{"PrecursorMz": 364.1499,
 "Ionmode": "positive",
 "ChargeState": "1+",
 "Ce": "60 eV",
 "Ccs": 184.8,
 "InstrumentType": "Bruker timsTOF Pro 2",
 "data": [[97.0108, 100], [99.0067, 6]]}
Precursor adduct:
[M+H]+
What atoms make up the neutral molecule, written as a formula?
C18H22FN3O2S
Which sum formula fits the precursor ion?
C18H23FN3O2S+
What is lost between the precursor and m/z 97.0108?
C13H18FN3O2
Candidate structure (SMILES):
c1ccc(CN2CC(F)CC2CN(C)C(=O)c2ccn(C)c(=O)c2)s1
